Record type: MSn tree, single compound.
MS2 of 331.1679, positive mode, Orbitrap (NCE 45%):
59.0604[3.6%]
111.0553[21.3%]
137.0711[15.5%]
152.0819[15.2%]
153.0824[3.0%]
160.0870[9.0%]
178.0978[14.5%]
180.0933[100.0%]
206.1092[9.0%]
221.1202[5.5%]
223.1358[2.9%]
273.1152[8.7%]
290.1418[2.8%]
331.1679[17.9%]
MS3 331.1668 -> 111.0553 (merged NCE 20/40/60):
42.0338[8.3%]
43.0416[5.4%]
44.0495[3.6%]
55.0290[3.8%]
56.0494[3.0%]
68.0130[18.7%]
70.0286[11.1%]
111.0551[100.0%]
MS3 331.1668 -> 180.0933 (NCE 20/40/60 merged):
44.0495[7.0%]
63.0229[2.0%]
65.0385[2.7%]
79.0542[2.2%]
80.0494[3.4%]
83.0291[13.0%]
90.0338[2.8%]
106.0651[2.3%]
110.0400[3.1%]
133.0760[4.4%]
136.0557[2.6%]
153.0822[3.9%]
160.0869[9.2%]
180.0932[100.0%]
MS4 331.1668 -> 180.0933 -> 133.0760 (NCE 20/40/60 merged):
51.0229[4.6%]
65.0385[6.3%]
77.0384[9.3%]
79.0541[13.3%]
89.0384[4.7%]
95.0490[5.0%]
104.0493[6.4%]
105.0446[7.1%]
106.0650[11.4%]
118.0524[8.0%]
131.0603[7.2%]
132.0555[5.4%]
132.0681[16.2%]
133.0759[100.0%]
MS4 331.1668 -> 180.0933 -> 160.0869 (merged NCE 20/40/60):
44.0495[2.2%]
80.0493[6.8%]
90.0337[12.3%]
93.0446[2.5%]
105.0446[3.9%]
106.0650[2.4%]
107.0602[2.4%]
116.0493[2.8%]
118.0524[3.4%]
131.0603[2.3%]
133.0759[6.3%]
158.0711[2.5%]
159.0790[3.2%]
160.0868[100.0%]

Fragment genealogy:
C16H20FN6O+ -(C11H13FN4)-> C5H7N2O+
C16H20FN6O+ -(C7H9N3O)-> C9H11FN3+ -(CH2FN)-> C8H9N2+
C16H20FN6O+ -(C7H9N3O)-> C9H11FN3+ -(FH)-> C9H10N3+
Question: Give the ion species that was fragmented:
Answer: [M+H]+
Question: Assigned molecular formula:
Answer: C16H19FN6O
Question: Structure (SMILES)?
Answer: Cn1cnc(N2CCN(c3ncnc(C4CC4)c3F)CC2)cc1=O
